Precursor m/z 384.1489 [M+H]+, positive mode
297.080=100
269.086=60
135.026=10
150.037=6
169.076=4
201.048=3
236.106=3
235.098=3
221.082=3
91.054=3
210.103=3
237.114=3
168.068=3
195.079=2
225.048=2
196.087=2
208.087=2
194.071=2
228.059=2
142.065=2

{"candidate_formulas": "C19H21N5O2S (+0.1 ppm), C10H25Cl2F2N7O2 (+0.4 ppm), C11H25N7O4S2 (+1.8 ppm), C16H19F2N5O4 (+2.9 ppm), C12H25ClF3N3O5 (-4.9 ppm); 50 CHNOPSFCl formulas within 5 ppm", "formula": "C19H21N5O2S", "neutral_losses": "C4H9NO (morpholine) to 297.080", "smiles": "Cc1ccc(-n2ncc3c(C)nnc(SCC(=O)N4CCOCC4)c32)cc1", "instrument": "Orbitrap ID-X, MSn scans merged into one pseudo-MS2", "collision_energy": "stepped or merged NCE 15/20/40/60"}
